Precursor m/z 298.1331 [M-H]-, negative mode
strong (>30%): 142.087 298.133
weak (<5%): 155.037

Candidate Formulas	C14H22ClN3O2 (+1.1 ppm), C9H23Cl2N7 (+3.9 ppm), C12H18F5N3 (-5.7 ppm), C15H17N5O2 (+7.2 ppm), C11H22FNO7 (+7.8 ppm); 25 CHNOPSFCl formulas within 10 ppm
Formula	C14H22ClN3O2
Precursor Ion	C14H21ClN3O2-
Fragments	155.037 C7H8ClN2-; 142.087 C7H12NO2-
Smiles	c1(C(C)C)ncc(Cl)c(C(=O)NCC(O)CC(C)C)n1
Instrument	Bruker timsTOF Pro 2
Collision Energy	20 eV
Ccs	177.0
